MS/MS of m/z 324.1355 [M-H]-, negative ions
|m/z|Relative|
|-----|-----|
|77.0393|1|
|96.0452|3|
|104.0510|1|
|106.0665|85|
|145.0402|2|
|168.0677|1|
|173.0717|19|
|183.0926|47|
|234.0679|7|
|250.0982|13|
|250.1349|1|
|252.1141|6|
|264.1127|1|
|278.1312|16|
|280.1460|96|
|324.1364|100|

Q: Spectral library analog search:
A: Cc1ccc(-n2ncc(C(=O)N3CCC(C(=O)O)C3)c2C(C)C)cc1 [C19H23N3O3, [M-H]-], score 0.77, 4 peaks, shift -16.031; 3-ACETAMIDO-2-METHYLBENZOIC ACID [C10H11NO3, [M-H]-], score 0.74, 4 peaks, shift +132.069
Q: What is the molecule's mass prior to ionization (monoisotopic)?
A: 325.1426
Q: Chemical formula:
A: C18H19N3O3
Q: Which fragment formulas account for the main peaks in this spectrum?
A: 280.1460 C17H18N3O-, 183.0926 C12H11N2-, 106.0665 C7H8N-
Q: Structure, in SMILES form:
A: OC(=O)C1CCCN1C(=O)c1ccc(N(C)c2ccccc2)nc1
Q: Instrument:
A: Bruker timsTOF Pro 2
Q: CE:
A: 20/40/60 eV combined
Q: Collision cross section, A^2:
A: 252.1
